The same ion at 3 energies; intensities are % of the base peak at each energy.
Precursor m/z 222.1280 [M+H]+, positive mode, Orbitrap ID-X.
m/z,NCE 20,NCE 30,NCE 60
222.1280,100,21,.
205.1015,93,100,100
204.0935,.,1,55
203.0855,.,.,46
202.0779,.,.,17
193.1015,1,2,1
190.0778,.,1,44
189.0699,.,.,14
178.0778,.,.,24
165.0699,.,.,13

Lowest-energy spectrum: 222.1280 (C16H16N+) on top. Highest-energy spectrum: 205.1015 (C16H13+) on top.
FRAGMENTS	205.1015 C16H13+, 204.0935 C16H12+, 190.0778 C15H10+, 189.0699 C15H9+, 178.0778 C14H10+
FORMULA	C16H15N
CLASS	Benzenoids / Dibenzocycloheptenes
SMILES	CC12NC(Cc3ccccc31)c1ccccc12
